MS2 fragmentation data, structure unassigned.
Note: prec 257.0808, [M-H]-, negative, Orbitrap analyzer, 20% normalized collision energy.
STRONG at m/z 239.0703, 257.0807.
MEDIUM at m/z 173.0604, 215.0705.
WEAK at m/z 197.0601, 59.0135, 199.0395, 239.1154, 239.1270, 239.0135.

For [M-H]- the neutral molecule weighs 257.0808 + 1.0073 = 258.0881.
5 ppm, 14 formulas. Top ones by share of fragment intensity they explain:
C9H15N4O3P -0.4 ppm, 99%
C10H15ClN4O2 -1.1 ppm, 99%
C7H18N2O6S -1.9 ppm, 88%
C15H14O4 -4.4 ppm, 99%
C6H16FN4O4P -4.8 ppm, 99%
Tie-break: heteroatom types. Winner C15H14O4 (-4.4 ppm, RDBE 9); runner-up C9H15N4O3P needs more element kinds.
Annotated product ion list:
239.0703 C15H11O3-, loss of water (H2O)
215.0705 C13H11O3-, loss of C2H2O
173.0604 C11H9O2-, loss of C4H4O2
Cleaved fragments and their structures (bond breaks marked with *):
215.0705 *c1c(O)cc2cccc3c2c1CC(C)(O)O3
Result: Beijinchrome D | C15H14O4 | CC(=O)c1c(O)cc2cccc3c2c1CC(C)(O)O3
What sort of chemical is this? Benzenoids > Naphthalenes > Naphthols and derivatives
